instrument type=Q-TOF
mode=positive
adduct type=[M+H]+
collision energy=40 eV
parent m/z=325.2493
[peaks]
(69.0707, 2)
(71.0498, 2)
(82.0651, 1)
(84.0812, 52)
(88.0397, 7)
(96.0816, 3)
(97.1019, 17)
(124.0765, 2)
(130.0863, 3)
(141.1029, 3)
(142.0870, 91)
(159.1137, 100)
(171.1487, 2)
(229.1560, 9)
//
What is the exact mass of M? 324.2413
Report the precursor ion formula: C18H33N2O3+
Dominant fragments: 229.1560 C11H21N2O3+, 159.1137 C7H15N2O2+, 142.0870 C7H12NO2+, 97.1019 C7H13+, 84.0812 C5H10N+
Peak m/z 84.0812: C5H10N+
Which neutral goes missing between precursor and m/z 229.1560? C7H12
Motif-indicating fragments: 84.0812 = tetrahydropyridinium (piperidine type)
Empirical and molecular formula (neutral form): C18H32N2O3
Degree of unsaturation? 4
Groups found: amide, piperidine
Connectivity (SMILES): CC(C)C(=O)NC1CCN(C(=O)COC2CCCCC2C)CC1
Putative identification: 2-methyl-N-(1-{2-[(2-methylcyclohexyl)oxy]acetyl}piperidin-4-yl)propanamide
